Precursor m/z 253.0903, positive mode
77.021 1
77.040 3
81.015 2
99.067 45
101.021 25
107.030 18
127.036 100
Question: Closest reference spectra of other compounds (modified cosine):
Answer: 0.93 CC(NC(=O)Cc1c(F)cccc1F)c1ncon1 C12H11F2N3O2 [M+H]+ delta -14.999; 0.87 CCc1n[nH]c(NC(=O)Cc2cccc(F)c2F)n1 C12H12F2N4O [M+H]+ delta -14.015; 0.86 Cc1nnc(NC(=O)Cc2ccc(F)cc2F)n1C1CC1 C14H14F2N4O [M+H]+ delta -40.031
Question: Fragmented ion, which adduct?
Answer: [M+H]+
Question: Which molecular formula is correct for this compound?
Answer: C11H10F2N4O
Question: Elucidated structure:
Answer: Cn1cnnc1NC(=O)Cc1ccc(F)cc1F
Question: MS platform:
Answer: Bruker timsTOF Pro 2
Question: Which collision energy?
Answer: 60 eV
